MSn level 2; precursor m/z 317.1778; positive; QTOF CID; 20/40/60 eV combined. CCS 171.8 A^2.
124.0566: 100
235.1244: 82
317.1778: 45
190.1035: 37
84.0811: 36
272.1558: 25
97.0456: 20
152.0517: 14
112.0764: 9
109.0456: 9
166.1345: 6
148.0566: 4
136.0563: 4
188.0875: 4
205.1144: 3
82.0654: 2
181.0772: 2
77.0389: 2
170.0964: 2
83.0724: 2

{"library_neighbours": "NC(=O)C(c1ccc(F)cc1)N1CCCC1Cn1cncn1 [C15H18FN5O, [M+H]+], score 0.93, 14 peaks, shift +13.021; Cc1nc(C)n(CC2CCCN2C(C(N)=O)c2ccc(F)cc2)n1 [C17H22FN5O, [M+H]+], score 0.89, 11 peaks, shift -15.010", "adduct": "[M+H]+", "formula": "C17H21FN4O", "fragments": "235.1244 C13H16FN2O+; 190.1035 C12H13FN+; 124.0566 C7H7FN+", "diagnostic_ions": "109.0456 = fluorobenzyl", "groups": "amide; tertiary amine; benzene ring; pyrrolidine; pyrazole; aryl fluoride", "smiles": "Cc1cnn(CC2CCCN2C(C(N)=O)c2ccc(F)cc2)c1"}
